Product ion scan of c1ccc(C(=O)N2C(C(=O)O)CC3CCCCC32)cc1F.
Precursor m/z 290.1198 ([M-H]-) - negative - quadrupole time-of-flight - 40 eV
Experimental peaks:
mass 75.024; I 14 / mass 95.030; I 100 / mass 123.025; I 4 / mass 150.092; I 10 / mass 162.037; I 6 / mass 164.052; I 3 / mass 216.119; I 4 / mass 218.099; I 2 / mass 244.114; I 3 / mass 246.130; I 2
Ion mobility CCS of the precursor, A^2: 168.3
